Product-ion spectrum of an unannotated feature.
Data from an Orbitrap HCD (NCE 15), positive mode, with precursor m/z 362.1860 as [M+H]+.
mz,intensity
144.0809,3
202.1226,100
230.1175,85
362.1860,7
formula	C22H23N3O2
smiles	CC(C)CC(C(=O)Nc1cccc2[nH]ccc12)N1Cc2ccccc2C1=O
